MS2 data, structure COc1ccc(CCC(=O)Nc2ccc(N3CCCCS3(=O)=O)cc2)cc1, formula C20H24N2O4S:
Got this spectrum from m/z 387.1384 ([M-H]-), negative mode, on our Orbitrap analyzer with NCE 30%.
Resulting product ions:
peak_mz,intensity %
63.9618,100
64.9696,44
295.1435,16
321.1596,31
323.1752,51
